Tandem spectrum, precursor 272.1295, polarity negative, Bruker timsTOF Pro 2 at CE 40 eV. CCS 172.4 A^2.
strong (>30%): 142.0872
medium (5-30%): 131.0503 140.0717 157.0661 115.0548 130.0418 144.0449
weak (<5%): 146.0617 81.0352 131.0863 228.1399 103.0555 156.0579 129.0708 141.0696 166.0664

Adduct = [M-H]-
Formula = C16H19NO3
Groups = carboxylic acid, amide, benzene ring, piperidine
Smiles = c1cccc2c1C(C(=O)N1CCC(C(=O)O)CC1C)C2
